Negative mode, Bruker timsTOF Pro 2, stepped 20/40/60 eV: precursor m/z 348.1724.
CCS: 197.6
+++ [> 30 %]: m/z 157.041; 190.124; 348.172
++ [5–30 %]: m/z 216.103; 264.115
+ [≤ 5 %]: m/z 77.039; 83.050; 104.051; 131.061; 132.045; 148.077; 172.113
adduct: [M-H]-
formula: C21H23N3O2
groups: amide, nitrile, benzene ring
smiles: CC(C)CC(=O)NC(C(=O)Nc1ccc(CC#N)cc1)c1ccccc1
